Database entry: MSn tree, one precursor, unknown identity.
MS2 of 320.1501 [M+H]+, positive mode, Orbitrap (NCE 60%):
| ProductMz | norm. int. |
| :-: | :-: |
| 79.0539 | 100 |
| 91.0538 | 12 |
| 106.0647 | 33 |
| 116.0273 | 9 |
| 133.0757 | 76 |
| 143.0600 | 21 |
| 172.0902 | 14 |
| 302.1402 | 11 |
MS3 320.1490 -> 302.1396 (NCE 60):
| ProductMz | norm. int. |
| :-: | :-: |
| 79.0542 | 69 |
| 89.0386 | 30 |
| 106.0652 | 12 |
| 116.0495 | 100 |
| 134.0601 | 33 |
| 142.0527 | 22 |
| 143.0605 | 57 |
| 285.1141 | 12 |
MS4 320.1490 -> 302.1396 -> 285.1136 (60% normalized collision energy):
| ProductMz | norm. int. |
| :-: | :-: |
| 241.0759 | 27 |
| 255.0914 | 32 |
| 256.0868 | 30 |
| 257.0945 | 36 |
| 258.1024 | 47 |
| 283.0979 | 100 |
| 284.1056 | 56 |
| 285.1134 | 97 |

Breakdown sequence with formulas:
C18H18N5O+ -(H2O)-> C18H16N5+ -(H3N)-> C18H13N4+
{"formula": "C18H17N5O", "smiles": "O=C(Nc1cccc(-c2ccn[nH]2)c1)c1ncnc2c1CCCC2"}
